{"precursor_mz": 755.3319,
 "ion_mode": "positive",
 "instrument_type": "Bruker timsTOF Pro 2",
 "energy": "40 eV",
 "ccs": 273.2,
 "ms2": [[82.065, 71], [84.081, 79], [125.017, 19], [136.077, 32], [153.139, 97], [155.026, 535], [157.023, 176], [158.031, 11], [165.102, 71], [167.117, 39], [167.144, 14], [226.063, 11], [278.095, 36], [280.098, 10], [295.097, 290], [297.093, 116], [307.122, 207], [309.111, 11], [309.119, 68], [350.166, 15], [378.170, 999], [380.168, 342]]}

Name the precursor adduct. [2M+H]+
What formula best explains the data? C18H24ClN5O2
Q: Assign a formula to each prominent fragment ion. 155.026 C8H8ClO+; 136.077 C8H10NO+; 84.081 C5H10N+; 82.065 C5H8N+
Assigned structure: COc1ccc(Cl)cc1CN(C)C(=O)c1nnn(C2CCNCC2)c1C
